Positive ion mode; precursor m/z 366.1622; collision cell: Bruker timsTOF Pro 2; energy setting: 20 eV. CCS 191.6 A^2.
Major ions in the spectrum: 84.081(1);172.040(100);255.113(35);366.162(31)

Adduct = [M+H]+
Candidate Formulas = C23H24ClNO (+0.8 ppm), C21H20FN3O2 (+2.7 ppm), C15H22F3N3O4 (-3.6 ppm); 70 CHNOPSFCl formulas within 10 ppm
Formula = C21H20FN3O2
Precursor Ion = C21H21FN3O2+
Smiles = O=C(c1ccc(-c2cnco2)cc1)N1CCC(Nc2ccc(F)cc2)CC1
